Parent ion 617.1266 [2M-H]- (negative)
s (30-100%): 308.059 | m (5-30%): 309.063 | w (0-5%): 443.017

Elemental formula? C14H15NO5S
Parent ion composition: C28H29N2O10S2-
DBE: 8
Which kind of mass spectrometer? Bruker timsTOF Pro 2
Which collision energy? 20 eV
CCS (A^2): 228.6
